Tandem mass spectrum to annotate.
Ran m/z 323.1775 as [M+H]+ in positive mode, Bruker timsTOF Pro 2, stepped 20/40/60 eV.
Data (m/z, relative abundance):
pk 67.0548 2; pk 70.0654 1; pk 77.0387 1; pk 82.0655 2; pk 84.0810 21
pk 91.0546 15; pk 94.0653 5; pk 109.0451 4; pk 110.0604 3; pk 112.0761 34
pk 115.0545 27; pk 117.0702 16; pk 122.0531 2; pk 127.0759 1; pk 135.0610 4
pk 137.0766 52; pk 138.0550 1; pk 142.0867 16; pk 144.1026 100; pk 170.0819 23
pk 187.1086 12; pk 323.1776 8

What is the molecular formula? C17H23FN2O3
Any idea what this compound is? methyl 1-{[1-(3-fluoro-4-methylphenyl)ethyl]carbamoyl}piperidine-4-carboxylate
2D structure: COC(=O)C1CCN(C(=O)NC(C)c2ccc(C)c(F)c2)CC1
